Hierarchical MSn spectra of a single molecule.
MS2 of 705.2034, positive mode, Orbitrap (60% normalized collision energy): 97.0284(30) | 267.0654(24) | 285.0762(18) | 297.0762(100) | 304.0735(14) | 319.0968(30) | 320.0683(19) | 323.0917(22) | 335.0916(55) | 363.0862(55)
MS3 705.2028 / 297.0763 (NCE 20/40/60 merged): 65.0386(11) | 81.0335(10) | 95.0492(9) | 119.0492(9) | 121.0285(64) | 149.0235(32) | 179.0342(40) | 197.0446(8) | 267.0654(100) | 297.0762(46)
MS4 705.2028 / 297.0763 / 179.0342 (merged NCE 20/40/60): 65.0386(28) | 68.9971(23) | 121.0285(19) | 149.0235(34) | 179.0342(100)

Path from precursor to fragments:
C33H37O17+, minus C16H24O12 gives C17H13O5+, minus C8H6O gives C9H7O4+
adduct	[M+H]+
formula	C33H36O17
smiles	C1(O)C(CO)OC(Oc2ccc(-c3cc(=O)c4c(OC)c(C5OCC(OC(C)=O)C(OC(C)=O)C5OC(C)=O)c(O)cc4o3)cc2)C(O)C1O
